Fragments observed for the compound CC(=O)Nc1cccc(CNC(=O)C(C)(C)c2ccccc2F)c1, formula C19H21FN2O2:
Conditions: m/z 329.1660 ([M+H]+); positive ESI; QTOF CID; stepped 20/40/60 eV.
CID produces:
mass | norm. int. %
:-: | :-:
77.039 | 10
79.054 | 12
106.065 | 70
107.049 | 4
109.045 | 26
137.077 | 45
148.076 | 100
165.103 | 12
311.155 | 3
329.166 | 19
Ion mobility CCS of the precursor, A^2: 175.4
